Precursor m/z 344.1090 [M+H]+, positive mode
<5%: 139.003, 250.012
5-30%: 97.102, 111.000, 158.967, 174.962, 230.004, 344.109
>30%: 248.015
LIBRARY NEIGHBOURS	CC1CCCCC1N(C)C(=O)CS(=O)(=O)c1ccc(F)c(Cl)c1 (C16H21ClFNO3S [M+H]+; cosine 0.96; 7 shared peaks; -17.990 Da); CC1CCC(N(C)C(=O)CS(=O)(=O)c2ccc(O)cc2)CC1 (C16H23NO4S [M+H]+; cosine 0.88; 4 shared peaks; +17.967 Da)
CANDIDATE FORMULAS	C17H17F4NS (-0.2 ppm), C16H20Cl2FN3 (-0.3 ppm), C16H22ClNO3S (+2.4 ppm), C17H17N3O3S (+7.8 ppm), C16H19ClFNO4 (+8.9 ppm); 74 CHNOPSFCl formulas within 10 ppm
FORMULA	C16H22ClNO3S
FRAGMENTS	248.015 C9H11ClNO3S+; 230.004 C9H9ClNO2S+; 174.962 C6H4ClO2S+; 111.000 C6H4Cl+; 97.102 C7H13+
SMILES	CC1CCCCC1N(C)C(=O)CS(=O)(=O)c1ccccc1Cl
NAME	2-(2-chlorobenzenesulfonyl)-N-methyl-N-(2-methylcyclohexyl)acetamide
INSTRUMENT	Bruker timsTOF Pro 2
COLLISION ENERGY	20/40/60 eV combined
CCS	175.7
